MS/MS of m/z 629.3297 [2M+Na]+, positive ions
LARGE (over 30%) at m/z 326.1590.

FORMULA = C15H21N5O2
PRECURSOR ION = C30H42N10NaO4+
FRAGMENTS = 326.1590 C15H21N5NaO2+
INSTRUMENT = Bruker timsTOF Pro 2
COLLISION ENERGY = 20/40/60 eV combined
CCS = 246.6
